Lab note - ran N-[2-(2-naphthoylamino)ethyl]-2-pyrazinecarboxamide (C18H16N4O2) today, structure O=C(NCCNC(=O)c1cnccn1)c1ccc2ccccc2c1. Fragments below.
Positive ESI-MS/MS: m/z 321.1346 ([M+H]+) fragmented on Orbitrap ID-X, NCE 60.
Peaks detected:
{103.0538 <2> / 127.0540 <5> / 145.0643 <51> / 155.0488 <100> / 155.0600 <47>}
